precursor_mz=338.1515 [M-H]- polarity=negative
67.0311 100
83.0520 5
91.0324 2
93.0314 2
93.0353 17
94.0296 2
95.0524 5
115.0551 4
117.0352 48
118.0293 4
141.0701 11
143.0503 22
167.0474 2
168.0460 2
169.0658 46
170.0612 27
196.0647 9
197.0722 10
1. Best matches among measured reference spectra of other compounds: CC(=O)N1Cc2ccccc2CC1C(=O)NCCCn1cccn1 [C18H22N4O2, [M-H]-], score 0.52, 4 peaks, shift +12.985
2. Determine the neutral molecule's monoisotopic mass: 339.1583
3. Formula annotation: C19H21N3O3
4. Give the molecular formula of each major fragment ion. 170.0612 C11H8NO-; 117.0352 C8H5O-; 67.0311 C3H3N2-
5. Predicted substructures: amide, alcohol, benzene ring, furan, pyrazole
6. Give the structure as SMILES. n1(Cc2c(C(=O)NCC3CCCC3O)oc3ccccc23)cccn1
7. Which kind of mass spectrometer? Bruker timsTOF Pro 2
8. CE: 60 eV
9. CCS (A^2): 186.1
